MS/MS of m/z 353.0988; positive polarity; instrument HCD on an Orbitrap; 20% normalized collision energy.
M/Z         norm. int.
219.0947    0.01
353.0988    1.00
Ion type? [M+H]+. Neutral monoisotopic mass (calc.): 352.0915. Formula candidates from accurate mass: C16H20N2O3S2 (0.0 ppm), C12H16F3N4O3P (+0.9 ppm), C9H14F6N6S (+3.0 ppm); 64 CHNOPSFCl formulas within 5 ppm. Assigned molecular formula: C16H20N2O3S2. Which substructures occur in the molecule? sulfone, alcohol, tertiary amine, benzene ring, piperidine, thiazole. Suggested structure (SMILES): O=S1(=O)CC(O)C(N2CCC(c3nc4ccccc4s3)CC2)C1.
